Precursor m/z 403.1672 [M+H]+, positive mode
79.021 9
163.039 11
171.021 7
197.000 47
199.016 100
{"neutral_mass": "402.1598", "formula": "C23H27ClO4", "fragments": "199.016 C9H8ClO3+, 197.000 C9H6ClO3+, 171.021 C8H8ClO2+, 163.039 C9H7O3+", "smiles": "CC(C=CC1(C)C(C)C=CC(=O)C1C)=CCc1c(O)c(Cl)c(C)c(C=O)c1O", "name": "Ilicicolin E", "reported_from": "Neonectria ditissima", "instrument": "Orbitrap ID-X", "collision_energy": "NCE 60%"}
